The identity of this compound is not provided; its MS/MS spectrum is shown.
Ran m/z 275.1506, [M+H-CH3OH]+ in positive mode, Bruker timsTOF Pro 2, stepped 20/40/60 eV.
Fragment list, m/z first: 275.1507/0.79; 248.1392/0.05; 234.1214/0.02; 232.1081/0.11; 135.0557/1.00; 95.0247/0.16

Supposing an [M+H-CH3OH]+ ion, M works out to 275.1506 + 31.0189 = 306.1695 Da.
Within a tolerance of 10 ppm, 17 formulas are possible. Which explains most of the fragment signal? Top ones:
C15H22N4O3 +1.1 ppm, 98%
C12H23FN4O4 -2.6 ppm, 24%
C10H23ClN8O +3.9 ppm, 100%
C9H23N8O2P +4.5 ppm, 100%
Tied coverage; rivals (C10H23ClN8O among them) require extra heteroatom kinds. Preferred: C15H22N4O3, +1.1 ppm, RDBE 7.
Proposed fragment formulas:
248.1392 C13H18N3O2+, loss of hydrogen cyanide (CHN)
232.1081 C12H14N3O2+, loss of C2H5N
135.0557 C7H7N2O+, loss of C7H12N2O
95.0247 C4H3N2O+, loss of C10H16N2O
The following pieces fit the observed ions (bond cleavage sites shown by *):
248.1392 *C1(COC)CCCN1C(=O)c1cnn(C2CC2)c1
135.0557 *C(=O)c1cnn(C2CC2)c1
95.0247 *C(=O)c1cnn(*)c1
Which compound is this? 1-(1-cyclopropyl-1H-pyrazole-4-carbonyl)-2-(methoxymethyl)-N-methylpyrrolidine-2-carboxamide, C15H22N4O3, SMILES CNC(=O)C1(COC)CCCN1C(=O)c1cnn(C2CC2)c1.
